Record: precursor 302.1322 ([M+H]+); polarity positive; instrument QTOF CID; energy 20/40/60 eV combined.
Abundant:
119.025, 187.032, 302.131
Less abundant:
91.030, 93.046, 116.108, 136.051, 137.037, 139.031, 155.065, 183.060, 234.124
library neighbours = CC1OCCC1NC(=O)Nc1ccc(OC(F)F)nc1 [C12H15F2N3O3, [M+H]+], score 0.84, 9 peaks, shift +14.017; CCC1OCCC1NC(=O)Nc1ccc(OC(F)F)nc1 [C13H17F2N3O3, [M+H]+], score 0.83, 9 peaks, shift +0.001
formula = C13H17F2N3O3
fragments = 234.124 C12H16N3O2+, 187.032 C7H5F2N2O2+, 116.108 C6H14NO+
name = 1-[6-(difluoromethoxy)pyridin-3-yl]-3-(2,2-dimethyloxolan-3-yl)urea
smiles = CC1(C)OCCC1NC(=O)Nc1ccc(OC(F)F)nc1
